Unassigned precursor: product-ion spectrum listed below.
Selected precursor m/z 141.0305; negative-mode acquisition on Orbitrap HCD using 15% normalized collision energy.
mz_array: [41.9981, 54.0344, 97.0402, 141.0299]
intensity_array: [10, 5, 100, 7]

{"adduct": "[M-H]-", "neutral_losses": "CO2 (carbon dioxide) to 97.0402", "formula": "C5H6N2O3", "smiles": "Cn1c(C(=O)O)c[nH]c1=O"}
